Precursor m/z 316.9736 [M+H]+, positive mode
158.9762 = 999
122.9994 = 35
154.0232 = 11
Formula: C12H10Cl2N2S2
Instrument: Orbitrap ID-X
Collision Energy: 60% (normalized)
